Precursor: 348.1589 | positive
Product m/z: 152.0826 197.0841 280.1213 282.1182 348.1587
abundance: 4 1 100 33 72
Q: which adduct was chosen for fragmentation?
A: [M+H]+
Q: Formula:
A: C17H22ClN5O
Q: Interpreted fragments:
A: 280.1213 C14H19ClN3O+; 152.0826 C7H10N3O+
Q: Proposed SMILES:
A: O=C(NCCCn1ccnc1)NC1CCN(c2cccc(Cl)c2)C1
Q: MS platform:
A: Bruker timsTOF Pro 2
Q: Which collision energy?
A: 20 eV
Q: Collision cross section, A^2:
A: 174.4
